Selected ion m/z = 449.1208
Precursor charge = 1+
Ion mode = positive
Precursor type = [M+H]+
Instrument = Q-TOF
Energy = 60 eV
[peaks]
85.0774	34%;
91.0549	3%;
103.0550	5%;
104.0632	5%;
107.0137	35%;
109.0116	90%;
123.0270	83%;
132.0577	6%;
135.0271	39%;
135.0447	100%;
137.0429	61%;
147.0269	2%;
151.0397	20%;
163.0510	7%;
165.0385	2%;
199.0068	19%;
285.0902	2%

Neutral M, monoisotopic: 448.1127. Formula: C21H24N2O5S2. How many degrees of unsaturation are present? 11. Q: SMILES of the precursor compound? S(CCC(=O)N1CCN(S(=O)(=O)c2ccc3c(c2)OCCO3)CC1)c1ccccc1. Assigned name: 1-[4-(2,3-dihydro-1,4-benzodioxine-6-sulfonyl)piperazin-1-yl]-3-(phenylsulfanyl)propan-1-one.
